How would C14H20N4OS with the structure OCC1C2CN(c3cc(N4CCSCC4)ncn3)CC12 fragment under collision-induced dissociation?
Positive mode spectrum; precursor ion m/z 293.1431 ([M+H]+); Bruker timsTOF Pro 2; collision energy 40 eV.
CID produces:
79.055=106
123.067=121
137.083=141
169.055=211
181.057=67
197.086=1000
209.086=377
221.086=200
234.094=72
247.102=77
263.133=92
293.144=424
Collision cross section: 174.5
